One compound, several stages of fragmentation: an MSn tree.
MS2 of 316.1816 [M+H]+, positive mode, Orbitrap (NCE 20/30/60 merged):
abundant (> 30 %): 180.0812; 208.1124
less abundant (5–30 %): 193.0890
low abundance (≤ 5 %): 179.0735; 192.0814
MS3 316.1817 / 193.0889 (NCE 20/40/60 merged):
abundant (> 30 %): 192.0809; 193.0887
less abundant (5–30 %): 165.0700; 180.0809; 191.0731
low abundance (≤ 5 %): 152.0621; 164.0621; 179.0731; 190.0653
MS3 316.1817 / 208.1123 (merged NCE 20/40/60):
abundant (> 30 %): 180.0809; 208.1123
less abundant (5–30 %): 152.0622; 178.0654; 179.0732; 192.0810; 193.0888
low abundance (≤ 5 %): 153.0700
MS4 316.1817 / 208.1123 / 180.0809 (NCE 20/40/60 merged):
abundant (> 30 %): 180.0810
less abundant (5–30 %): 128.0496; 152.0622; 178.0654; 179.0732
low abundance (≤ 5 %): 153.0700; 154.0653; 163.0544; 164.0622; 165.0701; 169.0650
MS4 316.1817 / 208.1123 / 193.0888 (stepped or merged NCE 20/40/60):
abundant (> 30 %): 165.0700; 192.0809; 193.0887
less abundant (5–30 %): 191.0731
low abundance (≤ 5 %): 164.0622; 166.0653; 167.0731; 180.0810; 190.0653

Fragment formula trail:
C21H22N3+, minus C7H11N2 gives C14H11N+
C21H22N3+, minus C6H8N2 gives C15H14N+, minus C2H4 gives C13H10N+
C21H22N3+, minus C6H8N2 gives C15H14N+, minus CH3 gives C14H11N+
- Elemental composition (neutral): C21H21N3
- Any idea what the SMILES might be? CCn1c2ccccc2c2cc(CNCc3ccccn3)ccc21
- Compound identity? cmp-5
